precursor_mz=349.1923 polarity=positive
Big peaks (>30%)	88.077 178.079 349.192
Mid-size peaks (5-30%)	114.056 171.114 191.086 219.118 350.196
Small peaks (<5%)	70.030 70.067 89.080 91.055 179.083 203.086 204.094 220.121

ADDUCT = [M+H]+
CANDIDATE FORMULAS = C19H25FN2O3 (+0.3 ppm), C21H29ClO2 (-1.7 ppm), C22H24N2O2 (+3.6 ppm), C16H29ClN2O4 (+9.9 ppm); 39 CHNOPSFCl formulas within 10 ppm
FORMULA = C22H24N2O2
PRECURSOR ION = C22H25N2O2+
DIAGNOSTIC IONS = 91.055 = benzyl/tropylium
GROUPS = urea; benzene ring; morpholine
SMILES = c12ccccc1C1c3ccccc3C2CC1CNC(=O)N1CCOCC1
INSTRUMENT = Bruker timsTOF Pro 2
COLLISION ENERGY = stepped 20/40/60 eV
CCS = 185.0
